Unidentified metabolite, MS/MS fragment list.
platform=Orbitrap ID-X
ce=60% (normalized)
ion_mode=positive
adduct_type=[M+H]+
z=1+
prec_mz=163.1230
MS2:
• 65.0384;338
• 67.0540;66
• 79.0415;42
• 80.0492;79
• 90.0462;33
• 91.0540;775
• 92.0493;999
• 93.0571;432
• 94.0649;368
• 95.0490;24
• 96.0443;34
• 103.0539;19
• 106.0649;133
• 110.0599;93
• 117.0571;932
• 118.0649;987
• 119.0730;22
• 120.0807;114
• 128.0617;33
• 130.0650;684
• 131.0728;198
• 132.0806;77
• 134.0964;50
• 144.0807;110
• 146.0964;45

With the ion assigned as [M+H]+, the free molecule has mass 163.1230 - 1.0073 = 162.1157.
At 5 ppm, C10H14N2 stands as the lone formula (error +0.2 ppm, RDBE 5).
MS2 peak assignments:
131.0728 C9H9N+, loss of CH6N
130.0650 C9H8N+, loss of CH7N
118.0649 C8H8N+, loss of C2H7N
117.0571 C8H7N+, loss of C2H8N
94.0649 C6H8N+, loss of C4H7N
93.0571 C6H7N+, loss of C4H8N
92.0493 C6H6N+, loss of C4H9N
91.0540 C7H7+, loss of C3H8N2
65.0384 C5H5+, loss of C5H10N2
For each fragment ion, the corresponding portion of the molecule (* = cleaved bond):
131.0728 *CCCC(*)c1cccnc1
130.0650 *CCCC(*)c1cccnc1
118.0649 *CCC(*)c1cccnc1
117.0571 *CCC(*)c1cccnc1
So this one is 3-(piperidin-2-yl)pyridine, C10H14N2, with SMILES c1cncc(C2CCCCN2)c1.
What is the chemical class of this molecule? Alkaloids and derivatives
